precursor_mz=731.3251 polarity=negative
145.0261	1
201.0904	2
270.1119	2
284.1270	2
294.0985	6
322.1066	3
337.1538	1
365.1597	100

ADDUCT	[2M-H]-
NEUTRAL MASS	366.1667
FORMULA	C18H21F3N4O
GROUPS	amide; benzene ring; trifluoromethyl
SMILES	CCCC(NC(=O)C1CCc2[nH]nnc2C1)c1cccc(C(F)(F)F)c1
INSTRUMENT	Bruker timsTOF Pro 2
COLLISION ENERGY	60 eV
CCS	263.1
